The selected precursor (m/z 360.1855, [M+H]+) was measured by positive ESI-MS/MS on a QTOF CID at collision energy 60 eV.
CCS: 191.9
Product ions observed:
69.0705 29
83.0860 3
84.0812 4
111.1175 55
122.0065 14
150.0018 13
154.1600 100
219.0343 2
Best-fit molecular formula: C18H25N5OS
Can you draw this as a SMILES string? CN(Cc1nnc2n(C)c(=O)c3sccc3n12)C1CCC(C)(C)CC1
